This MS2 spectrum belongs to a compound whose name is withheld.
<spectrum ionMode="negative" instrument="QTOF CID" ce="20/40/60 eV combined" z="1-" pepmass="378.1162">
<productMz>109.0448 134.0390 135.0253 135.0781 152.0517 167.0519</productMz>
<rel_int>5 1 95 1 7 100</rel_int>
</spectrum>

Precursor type [M+HCOO]-; M(neutral) = 378.1162 - 44.9982 = 333.1180 Da.
Formula: C18H17F2NO3, +1.0 ppm, RDBE 10 (one of 63 candidates at 10 ppm).
Product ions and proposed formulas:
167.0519 C9H8FO2-, loss of C10H10FNO3
152.0517 C8H7FNO-, loss of C11H11FO4
135.0253 C8H4FO-, loss of C11H14FNO4
109.0448 C7H6F-, loss of C12H12FNO5
These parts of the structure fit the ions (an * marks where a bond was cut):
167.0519 *C(C(=O)OC)c1ccc(F)cc1
152.0517 *NC(=O)Cc1cccc(F)c1
135.0253 *C(=O)Cc1cccc(F)c1
109.0448 *Cc1cccc(F)c1
The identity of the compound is COC(=O)C(CNC(=O)Cc1cccc(F)c1)c1ccc(F)cc1, formula C18H17F2NO3.
